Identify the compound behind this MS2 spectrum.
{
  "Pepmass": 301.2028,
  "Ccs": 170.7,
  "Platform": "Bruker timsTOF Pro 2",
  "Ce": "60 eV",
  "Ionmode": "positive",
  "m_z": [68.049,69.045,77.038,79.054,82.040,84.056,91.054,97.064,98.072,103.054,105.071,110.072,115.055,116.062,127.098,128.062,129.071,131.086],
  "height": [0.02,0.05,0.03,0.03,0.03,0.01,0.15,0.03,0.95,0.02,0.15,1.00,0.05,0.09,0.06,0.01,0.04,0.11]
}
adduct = [M+H]+
formula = C17H24N4O
smiles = Cc1ccc(CCCCC(=O)NCCc2nncn2C)cc1
